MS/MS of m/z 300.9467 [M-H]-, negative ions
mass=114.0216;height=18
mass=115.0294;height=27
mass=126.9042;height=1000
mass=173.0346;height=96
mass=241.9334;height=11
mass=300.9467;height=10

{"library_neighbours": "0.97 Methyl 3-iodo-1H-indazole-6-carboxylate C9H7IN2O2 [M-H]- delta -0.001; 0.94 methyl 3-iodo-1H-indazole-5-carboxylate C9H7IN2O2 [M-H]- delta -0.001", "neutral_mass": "301.9552", "formula": "C9H7IN2O2", "fragments": "173.0346 C9H5N2O2-; 126.9042 I-", "diagnostic_ions": "126.9042 = iodide", "groups": "ester, methoxy, benzene ring, pyrazole", "smiles": "COC(=O)c1cccc2n[nH]c(I)c12", "instrument": "Orbitrap ID-X", "collision_energy": "60% (normalized)"}
